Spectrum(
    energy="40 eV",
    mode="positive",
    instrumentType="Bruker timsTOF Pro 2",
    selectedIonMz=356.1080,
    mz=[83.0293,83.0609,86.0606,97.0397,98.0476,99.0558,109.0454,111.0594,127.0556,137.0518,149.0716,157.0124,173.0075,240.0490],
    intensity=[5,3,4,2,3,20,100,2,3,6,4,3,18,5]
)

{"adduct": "[M+H]+", "formula": "C15H18FN3O4S", "groups": "alcohol, sulfonamide, benzene ring, pyrrolidine, pyrazole, aryl fluoride", "smiles": "Cc1cc(F)cc(S(=O)(=O)N2CC(O)C(Oc3cnn(C)c3)C2)c1", "name": "(3R,4R)-1-(3-fluoro-5-methylbenzenesulfonyl)-4-[(1-methyl-1H-pyrazol-4-yl)oxy]pyrrolidin-3-ol"}
